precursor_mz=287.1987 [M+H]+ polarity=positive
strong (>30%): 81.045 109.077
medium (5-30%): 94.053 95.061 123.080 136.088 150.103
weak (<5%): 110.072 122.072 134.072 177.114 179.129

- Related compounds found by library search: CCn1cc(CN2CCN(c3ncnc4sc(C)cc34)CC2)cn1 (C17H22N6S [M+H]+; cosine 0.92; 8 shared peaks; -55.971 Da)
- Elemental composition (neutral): C15H22N6
- Resolved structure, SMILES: CCn1cc(CN2CCN(c3ccnc(C)n3)CC2)cn1
- Instrument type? Bruker timsTOF Pro 2
- Energy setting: 40 eV
- CCS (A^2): 177.3
